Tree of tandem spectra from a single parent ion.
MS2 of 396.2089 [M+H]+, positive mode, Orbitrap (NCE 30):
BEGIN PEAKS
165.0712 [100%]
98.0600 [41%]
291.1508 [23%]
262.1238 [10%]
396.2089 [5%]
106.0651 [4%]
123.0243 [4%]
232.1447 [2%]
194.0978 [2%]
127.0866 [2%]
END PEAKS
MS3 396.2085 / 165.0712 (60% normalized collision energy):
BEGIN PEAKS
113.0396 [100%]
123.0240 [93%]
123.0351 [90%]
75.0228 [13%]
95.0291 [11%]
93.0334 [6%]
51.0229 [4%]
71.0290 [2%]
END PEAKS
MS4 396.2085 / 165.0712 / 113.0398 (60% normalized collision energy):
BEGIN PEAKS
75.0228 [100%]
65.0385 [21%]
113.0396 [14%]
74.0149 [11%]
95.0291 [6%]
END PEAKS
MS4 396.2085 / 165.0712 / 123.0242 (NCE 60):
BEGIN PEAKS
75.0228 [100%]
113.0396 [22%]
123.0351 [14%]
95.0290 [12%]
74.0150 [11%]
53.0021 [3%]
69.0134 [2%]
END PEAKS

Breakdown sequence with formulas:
C23H27FN3O2+, minus C13H17N3O gives C10H10FO+, minus C4H4 gives C6H6FO+
C23H27FN3O2+, minus C13H17N3O gives C10H10FO+, minus C3H6 gives C7H4FO+
1. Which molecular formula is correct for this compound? C23H26FN3O2
2. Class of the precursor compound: Carbonyl compounds
3. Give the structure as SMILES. C(CCC(=O)c1ccc(F)cc1)N1CCC2(CC1)C(=O)NCN2c1ccccc1
4. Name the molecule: spiperone
